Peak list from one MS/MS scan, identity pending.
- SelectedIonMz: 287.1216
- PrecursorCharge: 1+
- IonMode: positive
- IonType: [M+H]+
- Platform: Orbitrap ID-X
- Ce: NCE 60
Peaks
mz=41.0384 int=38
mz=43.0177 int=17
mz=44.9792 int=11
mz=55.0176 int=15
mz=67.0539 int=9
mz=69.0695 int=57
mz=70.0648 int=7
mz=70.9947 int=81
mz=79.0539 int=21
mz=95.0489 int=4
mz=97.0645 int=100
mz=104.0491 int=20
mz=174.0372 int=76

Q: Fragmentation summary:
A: 174.0372 C10H8NS+, 97.0645 C6H9O+, 79.0539 C6H7+, 69.0695 C5H9+, 41.0384 C3H5+
Q: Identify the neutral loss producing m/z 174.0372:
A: C6H11NO
Q: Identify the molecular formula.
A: C16H18N2OS
Q: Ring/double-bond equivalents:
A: 9
Q: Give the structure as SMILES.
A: CC1(C)CC1C(=O)NCc1csc(-c2ccccc2)n1
